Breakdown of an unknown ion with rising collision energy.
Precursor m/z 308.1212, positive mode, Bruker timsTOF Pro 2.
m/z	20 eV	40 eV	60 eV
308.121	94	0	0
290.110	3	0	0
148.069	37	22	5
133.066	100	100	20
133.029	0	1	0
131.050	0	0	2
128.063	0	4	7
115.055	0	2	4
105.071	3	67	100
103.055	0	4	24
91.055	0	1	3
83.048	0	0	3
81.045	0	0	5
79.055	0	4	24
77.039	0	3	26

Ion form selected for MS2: [M+H]+
Predicted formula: C15H15F2N3O2
Best-matching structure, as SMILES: O=C(Nc1ccn(CC(F)F)n1)C1CCOc2ccccc21
